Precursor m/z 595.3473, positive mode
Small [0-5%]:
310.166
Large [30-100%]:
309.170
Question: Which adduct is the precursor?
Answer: [2M+Na]+
Question: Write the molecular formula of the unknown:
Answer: C16H22N4O
Question: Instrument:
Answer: Bruker timsTOF Pro 2
Question: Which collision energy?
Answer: 20/40/60 eV combined
Question: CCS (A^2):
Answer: 254.5
